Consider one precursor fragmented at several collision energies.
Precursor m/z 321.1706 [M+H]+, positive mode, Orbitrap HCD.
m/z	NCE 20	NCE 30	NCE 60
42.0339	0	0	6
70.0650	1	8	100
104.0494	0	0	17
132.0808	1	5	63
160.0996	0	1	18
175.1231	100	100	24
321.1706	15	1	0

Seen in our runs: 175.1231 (C11H15N2+) tops the low-energy scan, 70.0650 (C4H8N+) tops the high-energy scan.
Main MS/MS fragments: 175.1231 C11H15N2+, 160.0996 C10H12N2+, 132.0808 C9H10N+, 104.0494 C7H6N+, 70.0650 C4H8N+. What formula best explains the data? C19H20N4O. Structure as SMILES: c1ccc(-c2nnc(CN3CCN(c4ccccc4)CC3)o2)cc1.
